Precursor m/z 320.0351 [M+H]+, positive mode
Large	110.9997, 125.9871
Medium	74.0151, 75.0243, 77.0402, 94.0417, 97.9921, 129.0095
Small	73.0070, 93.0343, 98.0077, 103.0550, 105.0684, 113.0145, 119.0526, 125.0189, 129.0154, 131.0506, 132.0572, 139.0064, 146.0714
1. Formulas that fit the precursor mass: C12H14ClNO5S (-0.9 ppm), C8H12F2NO8P (+3.0 ppm), C9H15ClFNO6S (-4.5 ppm), C12H10N5O2PS (-4.6 ppm), C8H9F4N3O4S (+8.9 ppm); 78 CHNOPSFCl formulas within 10 ppm
2. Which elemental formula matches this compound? C12H14ClNO5S
3. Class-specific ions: 77.0402 = phenyl
4. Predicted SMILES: C=CCN(CC(=O)O)S(=O)(=O)c1ccc(Cl)cc1OC
5. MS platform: Bruker timsTOF Pro 2
6. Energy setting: 60 eV
7. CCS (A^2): 185.9
